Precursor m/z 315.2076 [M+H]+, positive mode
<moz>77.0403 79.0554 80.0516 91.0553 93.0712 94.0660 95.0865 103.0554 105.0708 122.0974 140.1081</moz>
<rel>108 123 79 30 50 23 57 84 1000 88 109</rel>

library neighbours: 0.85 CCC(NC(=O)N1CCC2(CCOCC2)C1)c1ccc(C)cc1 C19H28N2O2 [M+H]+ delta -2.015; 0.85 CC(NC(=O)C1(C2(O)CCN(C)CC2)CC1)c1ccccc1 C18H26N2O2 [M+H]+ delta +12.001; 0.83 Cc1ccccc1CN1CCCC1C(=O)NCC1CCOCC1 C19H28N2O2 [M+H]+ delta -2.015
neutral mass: 314.1994
formula: C19H26N2O2
precursor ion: C19H27N2O2+
smiles: CCC(NC(=O)N1CC2C3CCC(O3)C2C1)c1ccc(C)cc1
instrument: Bruker timsTOF Pro 2
collision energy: 60 eV
ccs: 179.5
